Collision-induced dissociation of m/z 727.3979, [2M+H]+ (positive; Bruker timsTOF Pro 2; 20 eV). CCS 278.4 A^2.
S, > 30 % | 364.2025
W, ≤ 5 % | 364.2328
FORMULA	C22H25N3O2
FRAGMENTS	364.2025 C22H26N3O2+
